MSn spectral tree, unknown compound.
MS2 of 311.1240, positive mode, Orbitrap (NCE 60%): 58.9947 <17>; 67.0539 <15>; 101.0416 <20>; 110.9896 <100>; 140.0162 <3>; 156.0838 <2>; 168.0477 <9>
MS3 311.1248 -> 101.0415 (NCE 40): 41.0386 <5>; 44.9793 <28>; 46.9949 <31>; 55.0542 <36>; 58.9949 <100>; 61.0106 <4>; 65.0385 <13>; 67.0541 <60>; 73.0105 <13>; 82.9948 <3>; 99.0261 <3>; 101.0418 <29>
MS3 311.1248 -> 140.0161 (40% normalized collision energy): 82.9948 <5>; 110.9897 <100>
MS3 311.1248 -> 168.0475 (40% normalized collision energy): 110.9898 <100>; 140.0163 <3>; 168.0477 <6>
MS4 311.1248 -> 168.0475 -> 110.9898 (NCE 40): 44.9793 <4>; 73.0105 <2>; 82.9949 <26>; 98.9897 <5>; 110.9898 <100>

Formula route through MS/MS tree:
C15H23N2OS2+ -(C10H14N2OS)-> C5H9S+
C15H23N2OS2+ -(C9H17NS)-> C6H6NOS+
C15H23N2OS2+ -(C7H13NS)-> C8H10NOS+ -(C3H7N)-> C5H3OS+
Ion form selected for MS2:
[M+H]+
What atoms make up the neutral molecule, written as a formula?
C15H22N2OS2
Give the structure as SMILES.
O=C(c1cccs1)N1CCCN(C2CCSCC2)CC1
